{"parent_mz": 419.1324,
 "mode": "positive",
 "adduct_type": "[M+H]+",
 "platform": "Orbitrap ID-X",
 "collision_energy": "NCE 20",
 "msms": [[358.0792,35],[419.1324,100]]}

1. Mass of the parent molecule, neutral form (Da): 418.1253
2. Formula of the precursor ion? C20H18F3N4O3+
3. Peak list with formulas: 358.0792 C18H11F3N3O2+
4. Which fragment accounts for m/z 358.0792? C18H11F3N3O2+
5. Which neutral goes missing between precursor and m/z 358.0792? C2H7NO
6. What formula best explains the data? C20H17F3N4O3
7. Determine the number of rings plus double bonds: 13
8. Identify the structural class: Pyrimidines and pyrimidine derivatives
9. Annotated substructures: amide; alcohol; aniline nitrogen; benzene ring; pyrimidine; trifluoromethyl
10. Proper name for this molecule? GNF-5
11. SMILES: O=C(NCCO)c1cccc(-c2cc(Nc3ccc(OC(F)(F)F)cc3)ncn2)c1
